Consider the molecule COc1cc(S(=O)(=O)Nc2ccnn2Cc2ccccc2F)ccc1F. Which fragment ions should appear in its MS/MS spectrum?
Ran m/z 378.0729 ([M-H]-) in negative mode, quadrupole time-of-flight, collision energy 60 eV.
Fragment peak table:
m/z: 89.0028; 90.0103; 94.0402; 110.0171; 111.0250; 122.0288; 125.0409; 127.0204; 136.0203; 150.0227; 162.0358; 163.0311; 168.0565; 170.0722; 177.0463; 188.0625; 189.0016; 204.0568; 213.9845; 252.9956
Intensity: 120; 87; 85; 999; 81; 89; 380; 34; 46; 48; 45; 38; 287; 48; 97; 165; 106; 46; 144; 50
assignment: C6HO-; -; C4H4N3-; -; C6H4FO-; -; C7H6FO-; -; -; -; -; -; C10H6N3-; C10H8N3-; -; C10H7FN3-; -; -; -; -
CCS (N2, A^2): 177.9
